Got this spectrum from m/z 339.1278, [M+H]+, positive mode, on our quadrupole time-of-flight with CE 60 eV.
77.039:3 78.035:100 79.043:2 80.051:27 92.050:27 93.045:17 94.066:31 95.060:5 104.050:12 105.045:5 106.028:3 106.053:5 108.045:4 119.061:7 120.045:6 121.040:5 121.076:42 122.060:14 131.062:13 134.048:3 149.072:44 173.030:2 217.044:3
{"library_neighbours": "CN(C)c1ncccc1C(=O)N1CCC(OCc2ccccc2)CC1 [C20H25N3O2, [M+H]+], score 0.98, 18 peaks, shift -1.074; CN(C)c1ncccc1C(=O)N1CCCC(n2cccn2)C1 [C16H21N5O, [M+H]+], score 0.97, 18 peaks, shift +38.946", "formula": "C18H18N4OS", "precursor_ion": "C18H19N4OS+", "fragments": "149.072 C8H9N2O+, 131.062 C8H7N2+, 121.076 C7H9N2+, 104.050 C7H6N+, 93.045 C5H5N2+, 92.050 C6H6N+, 80.051 C5H6N+, 78.035 C5H4N+", "groups": "amide; benzene ring; pyridine; thiazole", "smiles": "CN(C)c1ncccc1C(=O)Nc1ccc2nc(C3CC3)sc2c1"}
